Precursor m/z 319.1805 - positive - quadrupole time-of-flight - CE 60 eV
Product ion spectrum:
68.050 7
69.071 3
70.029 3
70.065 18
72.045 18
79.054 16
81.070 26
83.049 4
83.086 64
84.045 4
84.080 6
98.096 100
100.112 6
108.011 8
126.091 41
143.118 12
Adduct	[M+H]+
Formula	C13H26N4O3S
Smiles	CN(C)S(=O)(=O)N1CCN(C(=O)N2CCCCCC2)CC1
